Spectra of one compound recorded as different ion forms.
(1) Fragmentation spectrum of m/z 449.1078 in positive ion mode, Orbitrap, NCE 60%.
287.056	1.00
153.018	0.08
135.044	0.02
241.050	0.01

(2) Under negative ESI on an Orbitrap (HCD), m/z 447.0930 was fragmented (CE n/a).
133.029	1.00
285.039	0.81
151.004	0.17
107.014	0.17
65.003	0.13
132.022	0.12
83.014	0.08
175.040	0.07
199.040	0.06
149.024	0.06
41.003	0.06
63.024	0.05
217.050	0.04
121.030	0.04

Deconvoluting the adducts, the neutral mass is 448.1005 from 449.1078 as [M+H]+, 448.1003 from 447.0930 as [M-H]-.
formula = C21H20O11
fragments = from the [M-H]- precursor, 285.039 C15H9O6-, 151.004 C7H3O4-, 133.029 C8H5O2-, 107.014 C6H3O2-, 65.003 C4HO-
class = Phenylpropanoids and polyketides > Flavonoids > Flavonoid glycosides
smiles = O=c1cc(-c2ccc(OC3OC(CO)C(O)C(O)C3O)c(O)c2)oc2cc(O)cc(O)c12
name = luteolin-4'-o-glucoside
